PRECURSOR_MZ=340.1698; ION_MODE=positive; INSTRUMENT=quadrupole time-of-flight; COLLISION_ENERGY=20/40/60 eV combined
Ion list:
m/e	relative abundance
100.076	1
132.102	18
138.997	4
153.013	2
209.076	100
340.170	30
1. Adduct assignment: [M+H]+
2. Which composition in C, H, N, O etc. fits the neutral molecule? C16H25N3O3S
3. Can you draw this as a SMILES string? O1CCN(C(=O)Nc2nc3c(s2)CCCCCC3)CC1COC
